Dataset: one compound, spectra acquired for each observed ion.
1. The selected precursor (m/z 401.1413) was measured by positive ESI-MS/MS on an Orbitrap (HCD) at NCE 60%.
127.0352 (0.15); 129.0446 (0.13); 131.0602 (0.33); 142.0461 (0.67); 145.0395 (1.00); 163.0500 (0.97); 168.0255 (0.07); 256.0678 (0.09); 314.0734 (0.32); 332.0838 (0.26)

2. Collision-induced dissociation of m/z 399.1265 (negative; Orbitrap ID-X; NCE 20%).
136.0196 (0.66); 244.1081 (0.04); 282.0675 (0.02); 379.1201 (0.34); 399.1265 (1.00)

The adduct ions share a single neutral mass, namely 400.1340 from 401.1413 as [M+H]+; 400.1338 from 399.1265 as [M-H]-.
1. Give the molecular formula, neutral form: C20H18F2N4O3
2. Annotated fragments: from the [M+H]+ precursor, 314.0734 C16H10F2N3O2+; 145.0395 C8H5N2O+; 142.0461 C7H6F2N+; 131.0602 C8H7N2+; 129.0446 C8H5N2+
3. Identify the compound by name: N-(2,4-DIFLUOROPHENYL)-2-[3-(MORPHOLINE-4-CARBONYL)-1H-INDAZOL-1-YL]ACETAMIDE
4. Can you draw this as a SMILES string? O=C(Cn1nc(C(=O)N2CCOCC2)c2ccccc21)Nc1ccc(F)cc1F
